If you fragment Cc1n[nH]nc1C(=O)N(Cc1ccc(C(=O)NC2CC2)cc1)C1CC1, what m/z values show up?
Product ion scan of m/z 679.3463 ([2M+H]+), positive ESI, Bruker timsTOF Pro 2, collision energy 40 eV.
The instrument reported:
129.0777 9
145.0657 7 C10H9O+
146.0975 12 C10H12N+
174.0917 100 C11H12NO+
231.1492 25 C14H19N2O+
255.1137 10 C15H15N2O2+
283.1201 58 C15H15N4O2+
340.1767 77 C18H22N5O2+
